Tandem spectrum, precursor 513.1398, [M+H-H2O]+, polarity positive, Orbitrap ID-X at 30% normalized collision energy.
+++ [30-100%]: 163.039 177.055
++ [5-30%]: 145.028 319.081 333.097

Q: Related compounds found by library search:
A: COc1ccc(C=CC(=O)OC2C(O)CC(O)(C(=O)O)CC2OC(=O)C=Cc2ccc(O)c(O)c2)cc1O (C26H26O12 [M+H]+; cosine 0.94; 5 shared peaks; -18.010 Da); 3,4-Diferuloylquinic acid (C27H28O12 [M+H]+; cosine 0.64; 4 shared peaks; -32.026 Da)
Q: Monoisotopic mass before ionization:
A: 530.1424
Q: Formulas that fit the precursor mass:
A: C26H26O12 (+1.2 ppm), C30H30Cl2F2S (+3.3 ppm), C22H25ClF6N2O4 (+4.5 ppm); 295 CHNOPSFCl formulas within 5 ppm
Q: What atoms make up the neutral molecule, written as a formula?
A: C26H26O12
Q: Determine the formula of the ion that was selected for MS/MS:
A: C26H25O11+
Q: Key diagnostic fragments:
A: 177.055 = feruloyl acylium; 163.039 = caffeoyl acylium
Q: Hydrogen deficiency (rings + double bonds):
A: 14
Q: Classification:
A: Organic oxygen compounds / Organooxygen compounds
Q: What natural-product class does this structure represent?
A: Shikimates and Phenylpropanoids / Phenylpropanoids (C6-C3) / Cinnamic acids and derivatives
Q: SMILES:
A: COc1cc(C=CC(=O)OC2CC(O)(C(=O)O)CC(O)C2OC(=O)C=Cc2ccc(O)c(O)c2)ccc1O
Q: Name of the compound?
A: 4-Caffeoyl-5-feruloylquinic acid
Q: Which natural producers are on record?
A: Coffea canephora
